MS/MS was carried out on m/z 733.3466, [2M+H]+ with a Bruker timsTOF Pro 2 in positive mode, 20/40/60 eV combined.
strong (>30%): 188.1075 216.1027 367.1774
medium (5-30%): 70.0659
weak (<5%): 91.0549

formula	C20H22N4O3
fragments	367.1774 C20H23N4O3+; 216.1027 C13H14NO2+; 188.1075 C12H14NO+; 70.0659 C4H8N+
smiles	NC(=O)Nc1cccc(NC(=O)C2CCCN2C(=O)Cc2ccccc2)c1
